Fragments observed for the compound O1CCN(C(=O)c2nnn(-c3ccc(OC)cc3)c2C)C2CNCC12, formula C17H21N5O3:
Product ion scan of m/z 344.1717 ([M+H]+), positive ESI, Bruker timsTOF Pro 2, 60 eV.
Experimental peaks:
major, above 30% of base peak at m/z 117.058 145.053 147.069 173.049.
moderate, 5-30% at m/z 77.040 89.040 90.047 92.027 98.061 107.050 119.073 122.061 130.066 133.065 160.077 175.064 188.072.
minor, below 5% at m/z 116.049 121.077 131.074.
Ion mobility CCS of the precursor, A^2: 191.0
